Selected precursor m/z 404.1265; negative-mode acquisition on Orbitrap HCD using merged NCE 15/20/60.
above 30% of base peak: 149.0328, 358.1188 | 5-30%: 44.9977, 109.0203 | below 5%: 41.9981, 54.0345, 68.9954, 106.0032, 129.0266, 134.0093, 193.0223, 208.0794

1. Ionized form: [M+HCOO]-
2. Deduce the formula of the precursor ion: C17H21F3N3O3S-
3. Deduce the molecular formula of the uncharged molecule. C16H20F3N3OS
4. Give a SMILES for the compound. CC(C)CC(C)c1sccc1NC(=O)c1cn(C)nc1C(F)(F)F
5. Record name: Penthiopyrad
